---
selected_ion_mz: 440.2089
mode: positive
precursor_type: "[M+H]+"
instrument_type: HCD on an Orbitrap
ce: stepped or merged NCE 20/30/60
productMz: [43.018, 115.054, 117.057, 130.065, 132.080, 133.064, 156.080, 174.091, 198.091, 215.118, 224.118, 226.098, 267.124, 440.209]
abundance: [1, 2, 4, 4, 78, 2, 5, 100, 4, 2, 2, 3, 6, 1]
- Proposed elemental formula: C26H25N5O2
- Structure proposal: CC(=O)N1CCC(NC(=O)c2cc(-c3ccccc3)nc3c2c(C)nn3C)c2ccccc21
